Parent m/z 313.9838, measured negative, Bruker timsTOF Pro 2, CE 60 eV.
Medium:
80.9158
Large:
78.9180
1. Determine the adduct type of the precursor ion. [M-H]-
2. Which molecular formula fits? C12H11BrFNO3
3. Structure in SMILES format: O=C(O)CN(C(=O)c1cc(F)ccc1Br)C1CC1
